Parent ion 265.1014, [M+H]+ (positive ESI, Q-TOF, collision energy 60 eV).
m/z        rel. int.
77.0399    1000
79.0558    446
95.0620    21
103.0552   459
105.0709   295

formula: C13H16N2O2S
precursor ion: C13H17N2O2S+
fragments: 105.0709 C8H9+; 103.0552 C8H7+; 77.0399 C6H5+
diagnostic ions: 77.0399 = phenyl
smiles: c1(C)cc(S(=O)(=O)n2ccnc2CC)ccc1C
